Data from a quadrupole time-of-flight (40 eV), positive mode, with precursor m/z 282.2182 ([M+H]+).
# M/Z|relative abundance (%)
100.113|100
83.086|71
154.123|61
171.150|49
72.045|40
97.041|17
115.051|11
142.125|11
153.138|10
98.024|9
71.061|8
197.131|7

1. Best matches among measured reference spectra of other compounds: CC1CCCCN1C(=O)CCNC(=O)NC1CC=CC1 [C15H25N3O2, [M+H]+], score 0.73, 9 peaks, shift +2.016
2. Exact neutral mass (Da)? 281.2103
3. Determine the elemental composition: C15H27N3O2
4. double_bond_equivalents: 4
5. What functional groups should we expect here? amide, urea
6. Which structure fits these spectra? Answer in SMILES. O=C(CCNC(=O)NC1CCCC1)NC1CCCCC1
